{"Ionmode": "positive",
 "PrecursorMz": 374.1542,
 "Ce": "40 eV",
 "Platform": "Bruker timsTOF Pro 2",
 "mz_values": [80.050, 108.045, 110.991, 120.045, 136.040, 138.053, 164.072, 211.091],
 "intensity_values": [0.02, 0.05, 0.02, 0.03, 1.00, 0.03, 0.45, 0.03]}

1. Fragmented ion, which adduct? [M+H]+
2. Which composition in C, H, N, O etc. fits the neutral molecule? C19H23N3O3S
3. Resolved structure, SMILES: CCOc1nc(C)ccc1C(=O)N1CCC(NC(=O)c2ccsc2)CC1
